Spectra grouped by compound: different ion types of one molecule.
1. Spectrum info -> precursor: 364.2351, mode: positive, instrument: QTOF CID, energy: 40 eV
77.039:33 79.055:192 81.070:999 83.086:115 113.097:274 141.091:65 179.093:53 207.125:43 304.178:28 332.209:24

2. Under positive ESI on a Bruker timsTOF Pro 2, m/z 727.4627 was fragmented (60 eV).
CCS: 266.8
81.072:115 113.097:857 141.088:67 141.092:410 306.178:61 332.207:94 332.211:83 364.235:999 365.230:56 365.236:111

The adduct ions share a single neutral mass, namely 363.2278 from 364.2351 as [M+H]+; 363.2277 from 727.4627 as [2M+H]+.
{"formula": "C18H29N5O3", "fragments": "from the [M+H]+ precursor, 141.091 C8H13O2+, 113.097 C7H13O+, 83.086 C6H11+, 81.070 C6H9+, 79.055 C6H7+", "smiles": "C1(N(C)Cc2cc(=O)[nH]c(N)n2)CCN(C(=O)C2(CCOC)CCC2)C1"}
